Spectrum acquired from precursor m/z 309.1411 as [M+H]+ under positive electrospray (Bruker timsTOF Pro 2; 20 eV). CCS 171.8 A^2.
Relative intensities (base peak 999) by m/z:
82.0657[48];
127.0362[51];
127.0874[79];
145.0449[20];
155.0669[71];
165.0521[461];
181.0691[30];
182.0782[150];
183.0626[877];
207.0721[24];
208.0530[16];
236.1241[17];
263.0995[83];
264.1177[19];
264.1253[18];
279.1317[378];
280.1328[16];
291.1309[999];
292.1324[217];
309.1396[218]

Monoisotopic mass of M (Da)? 308.1336. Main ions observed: 291.1309 C16H17F2N2O+, 279.1317 C15H17F2N2O+, 183.0626 C10H9F2O+, 182.0782 C10H10F2N+, 165.0521 C10H7F2+. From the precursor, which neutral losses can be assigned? H2O (water) to 291.1309; CH2O (formaldehyde) to 279.1317. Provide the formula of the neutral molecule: C16H18F2N2O2. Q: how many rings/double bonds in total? 8. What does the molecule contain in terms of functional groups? amide, nitrile, benzene ring, aryl fluoride. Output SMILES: CCC(C)(C#N)C(=O)NC1CCOC1c1ccc(F)c(F)c1.
